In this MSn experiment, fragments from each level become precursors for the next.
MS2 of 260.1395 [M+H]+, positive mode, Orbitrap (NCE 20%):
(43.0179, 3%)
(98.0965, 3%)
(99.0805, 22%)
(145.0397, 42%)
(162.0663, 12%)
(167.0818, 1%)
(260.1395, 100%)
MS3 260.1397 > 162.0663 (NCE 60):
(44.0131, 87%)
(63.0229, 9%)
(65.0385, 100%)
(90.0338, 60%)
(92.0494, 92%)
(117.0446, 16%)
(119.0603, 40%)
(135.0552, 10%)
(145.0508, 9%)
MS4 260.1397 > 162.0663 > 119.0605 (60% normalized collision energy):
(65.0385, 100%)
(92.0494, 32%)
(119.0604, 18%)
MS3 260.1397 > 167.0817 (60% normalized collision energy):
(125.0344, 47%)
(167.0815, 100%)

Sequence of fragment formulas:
C14H18N3O2+ -(C6H10O)-> C8H8N3O+ -(CHNO)-> C7H7N2+
FORMULA: C14H17N3O2
SMILES: CC1OCCC1(C)NC(=O)c1cccc2[nH]ncc12
